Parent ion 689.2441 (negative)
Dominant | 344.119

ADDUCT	[2M-H]-
FORMULA	C16H19N5O2S
INSTRUMENT	Bruker timsTOF Pro 2
COLLISION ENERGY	20 eV
CCS	248.7
